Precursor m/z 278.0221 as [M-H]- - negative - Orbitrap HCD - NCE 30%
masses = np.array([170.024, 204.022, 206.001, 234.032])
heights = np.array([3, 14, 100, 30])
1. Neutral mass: 279.0298
2. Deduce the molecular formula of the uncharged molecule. C13H10ClNO4
3. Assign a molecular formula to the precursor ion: C13H9ClNO4-
4. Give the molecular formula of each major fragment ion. 234.032 C12H9ClNO2-, 206.001 C10H5ClNO2-, 204.022 C11H7ClNO-
5. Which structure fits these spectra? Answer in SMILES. O=C(O)c1c[nH]cc1-c1cc(Cl)c2c(c1)OCCO2
